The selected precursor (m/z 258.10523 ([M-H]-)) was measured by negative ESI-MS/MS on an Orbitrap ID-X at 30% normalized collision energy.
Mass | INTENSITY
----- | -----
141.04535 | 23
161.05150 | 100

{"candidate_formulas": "C6H16ClF2N7 (+0.5 ppm), C16H18ClN (-1.0 ppm), C14H14FN3O (+1.6 ppm), C12H19FNO2P (-4.8 ppm); 6 CHNOPSFCl formulas within 5 ppm", "formula": "C14H14FN3O", "fragments": "161.05150 C9H6FN2-; 141.04535 C9H5N2-", "rdbe": "9", "smiles": "O=C(NCC1CC1)c1cc(-c2ccn[nH]2)ccc1F"}
